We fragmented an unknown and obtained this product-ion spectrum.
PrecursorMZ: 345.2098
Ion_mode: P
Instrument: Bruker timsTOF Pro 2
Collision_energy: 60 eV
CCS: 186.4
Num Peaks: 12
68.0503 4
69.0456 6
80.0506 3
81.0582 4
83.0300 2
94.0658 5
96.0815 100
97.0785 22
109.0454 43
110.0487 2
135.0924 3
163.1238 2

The [M+H]+ assignment implies a neutral mass of 345.2098 - 1.0073 = 344.2025 Da.
Of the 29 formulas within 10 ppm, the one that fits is C19H25FN4O (+3.7 ppm, RDBE 9).
Assigned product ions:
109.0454 C7H6F+, loss of C12H20N4O; fluorobenzyl
96.0815 C6H10N+, loss of C13H16FN3O
69.0456 C3H5N2+, loss of C16H21FN2O
68.0503 C4H6N+, loss of C15H20FN3O
It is 2-[2-(1-ethyl-1H-imidazol-2-yl)piperidin-1-yl]-N-[(4-fluorophenyl)methyl]acetamide, C19H25FN4O; SMILES string O=C(CN1CCCCC1c1nccn1CC)NCc1ccc(F)cc1.
